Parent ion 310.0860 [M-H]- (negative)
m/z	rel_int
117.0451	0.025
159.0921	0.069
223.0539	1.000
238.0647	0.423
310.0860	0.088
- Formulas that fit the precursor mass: C14H18FN3S2 (+2.1 ppm), C13H17N3O4S (-2.3 ppm), C14H18NO5P (+3.3 ppm), C13H20ClF2NOS (+3.4 ppm); 25 CHNOPSFCl formulas within 5 ppm
- Molecular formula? C13H17N3O4S
- What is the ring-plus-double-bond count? 7
- Report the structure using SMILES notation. c1(S(=O)(=O)NC(C)C(=O)O)ccc2c(cnn2C(C)C)c1
- Instrument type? Orbitrap ID-X
- CE: NCE 30
